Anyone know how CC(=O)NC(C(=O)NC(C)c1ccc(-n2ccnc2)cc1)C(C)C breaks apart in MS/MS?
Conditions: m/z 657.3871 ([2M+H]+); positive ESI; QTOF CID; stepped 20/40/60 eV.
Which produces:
# 30-100%
171.091, 329.198
# 0-5%
114.089, 172.085
